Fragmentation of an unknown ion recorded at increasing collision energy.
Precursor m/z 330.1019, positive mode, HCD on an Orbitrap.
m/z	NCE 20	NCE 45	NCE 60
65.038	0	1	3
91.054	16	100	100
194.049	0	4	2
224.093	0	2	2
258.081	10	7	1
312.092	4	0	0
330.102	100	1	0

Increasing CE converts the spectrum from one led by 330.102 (C15H16N5O2S+) to one led by 91.054 (C7H7+).
What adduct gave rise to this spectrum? [M+H]+. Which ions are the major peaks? 91.054 C7H7+. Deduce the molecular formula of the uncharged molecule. C15H15N5O2S. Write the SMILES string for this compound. CC(Sc1nc2c(N)ncnc2n1Cc1ccccc1)C(=O)O.
